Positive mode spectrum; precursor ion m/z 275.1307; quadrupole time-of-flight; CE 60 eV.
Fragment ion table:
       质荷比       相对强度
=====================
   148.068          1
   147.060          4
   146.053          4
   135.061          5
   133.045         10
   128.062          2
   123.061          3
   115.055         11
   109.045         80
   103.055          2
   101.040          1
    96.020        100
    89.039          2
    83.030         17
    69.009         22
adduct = [M+H]+
formula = C14H15FN4O
smiles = O=C(c1nc[nH]n1)N1CCC(Cc2ccc(F)cc2)C1
